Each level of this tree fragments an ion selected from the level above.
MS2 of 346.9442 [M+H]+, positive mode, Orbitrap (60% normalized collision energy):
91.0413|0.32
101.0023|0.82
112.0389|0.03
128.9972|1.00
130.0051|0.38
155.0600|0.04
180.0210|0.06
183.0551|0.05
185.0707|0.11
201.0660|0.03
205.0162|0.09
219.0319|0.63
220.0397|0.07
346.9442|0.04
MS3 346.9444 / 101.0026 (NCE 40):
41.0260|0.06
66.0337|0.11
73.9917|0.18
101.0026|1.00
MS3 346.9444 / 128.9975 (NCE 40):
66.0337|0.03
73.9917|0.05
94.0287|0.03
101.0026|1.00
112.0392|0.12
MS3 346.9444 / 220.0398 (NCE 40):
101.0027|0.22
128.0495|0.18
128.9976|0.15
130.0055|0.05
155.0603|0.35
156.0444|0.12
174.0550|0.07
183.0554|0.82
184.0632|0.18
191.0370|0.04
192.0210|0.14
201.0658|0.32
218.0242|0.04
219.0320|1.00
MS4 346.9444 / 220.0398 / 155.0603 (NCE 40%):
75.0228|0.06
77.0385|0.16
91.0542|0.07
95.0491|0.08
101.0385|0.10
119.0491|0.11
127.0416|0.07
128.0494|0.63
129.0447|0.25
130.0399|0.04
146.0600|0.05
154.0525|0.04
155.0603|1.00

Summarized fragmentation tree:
C11H9ClIN2O+, minus C6H5IN gives C5H4ClNO+
C11H9ClIN2O+, minus I gives C11H9ClN2O+, minus CH2ClO gives C10H7N2+
Formula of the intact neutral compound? C11H8ClIN2O. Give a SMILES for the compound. Cc1nc(I)ccc1Oc1ccnc(Cl)c1.
